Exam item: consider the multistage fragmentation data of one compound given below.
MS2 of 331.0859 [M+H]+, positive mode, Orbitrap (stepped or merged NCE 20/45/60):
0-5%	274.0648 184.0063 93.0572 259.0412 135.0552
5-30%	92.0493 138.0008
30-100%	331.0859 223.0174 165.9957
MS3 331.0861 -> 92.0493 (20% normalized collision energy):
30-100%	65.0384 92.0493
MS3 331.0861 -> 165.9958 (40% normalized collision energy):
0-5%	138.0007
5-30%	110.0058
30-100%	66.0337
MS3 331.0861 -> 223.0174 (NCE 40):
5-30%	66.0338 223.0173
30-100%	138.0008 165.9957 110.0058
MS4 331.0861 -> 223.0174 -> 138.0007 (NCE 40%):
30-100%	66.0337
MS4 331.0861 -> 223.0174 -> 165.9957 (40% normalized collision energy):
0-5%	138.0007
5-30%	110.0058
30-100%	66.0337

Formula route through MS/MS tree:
C15H15N4O3S+ -(C9H9N3O3S)-> C6H6N+
C15H15N4O3S+ -(C8H11N3O)-> C7H4NO2S+
C15H15N4O3S+ -(C6H8N2)-> C9H7N2O3S+ -(C2H3NO)-> C7H4NO2S+
Formula: C15H14N4O3S
Name: 1,3-dimethyl-2,4-dioxo-N-(pyridin-3-ylmethyl)-1,2,3,4-tetrahydrothieno[2,3-d]pyrimidine-6-carboxamide
Smiles: Cn1c(=O)c2cc(C(=O)NCc3cccnc3)sc2n(C)c1=O
